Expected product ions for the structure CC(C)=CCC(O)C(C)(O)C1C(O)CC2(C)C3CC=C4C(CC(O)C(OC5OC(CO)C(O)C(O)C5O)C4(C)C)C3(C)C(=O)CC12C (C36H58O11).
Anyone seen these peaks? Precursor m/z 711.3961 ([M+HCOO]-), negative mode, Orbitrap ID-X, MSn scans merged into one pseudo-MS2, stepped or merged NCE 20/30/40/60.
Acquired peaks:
161.0454 (999, C6H9O5-), 101.0243 (656, C4H5O3-), 71.0136 (649, C3H3O2-), 85.0293 (467, C4H5O2-), 59.0136 (387, C2H3O2-), 55.0188 (376, C3H3O-), 113.0243 (354, C5H5O3-), 73.0293 (295, C3H5O2-), 141.0920 (246, C8H13O2-), 665.3893 (240, C36H57O11-), 159.0299 (178, C6H7O5-), 503.3379 (169, C30H47O6-)
